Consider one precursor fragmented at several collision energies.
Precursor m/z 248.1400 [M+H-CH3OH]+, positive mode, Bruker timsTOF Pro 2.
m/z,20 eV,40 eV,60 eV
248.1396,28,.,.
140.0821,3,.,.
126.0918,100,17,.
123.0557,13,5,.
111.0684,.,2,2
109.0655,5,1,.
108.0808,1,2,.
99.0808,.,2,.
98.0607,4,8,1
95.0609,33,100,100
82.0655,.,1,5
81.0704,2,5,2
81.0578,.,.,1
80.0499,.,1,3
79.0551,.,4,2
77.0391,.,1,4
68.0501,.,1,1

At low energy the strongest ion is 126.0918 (C7H12NO+), but at high energy 95.0609 (C5H7N2+) outgrows it.
fragments: 126.0918 C7H12NO+, 123.0557 C6H7N2O+, 95.0609 C5H7N2+
formula: C14H21N3O3
smiles: COC(C(=O)NC1CCOC1C1CC1)c1cnn(C)c1
